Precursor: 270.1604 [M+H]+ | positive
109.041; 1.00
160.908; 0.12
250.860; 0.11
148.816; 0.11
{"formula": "C16H19N3O", "rdbe": "9", "smiles": "[nH]1ncc(C(=O)NCC2CCCc3ccccc32)c1C", "instrument": "Bruker timsTOF Pro 2", "collision_energy": "40 eV", "ccs": "241.2"}
